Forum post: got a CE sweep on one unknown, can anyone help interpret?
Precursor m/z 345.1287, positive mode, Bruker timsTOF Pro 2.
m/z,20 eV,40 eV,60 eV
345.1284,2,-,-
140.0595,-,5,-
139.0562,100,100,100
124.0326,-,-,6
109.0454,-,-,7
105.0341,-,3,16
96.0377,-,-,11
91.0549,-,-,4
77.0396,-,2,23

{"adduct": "[M+H]+", "fragments": "139.0562 C8H8FO+; 96.0377 C6H5F+", "formula": "C15H21FN2O4S", "name": "3-[(1,1-dioxo-1lambda6-thiolan-3-yl)methyl]-1-[(3-fluoro-4-methoxyphenyl)methyl]-1-methylurea", "smiles": "COc1ccc(CN(C)C(=O)NCC2CCS(=O)(=O)C2)cc1F"}
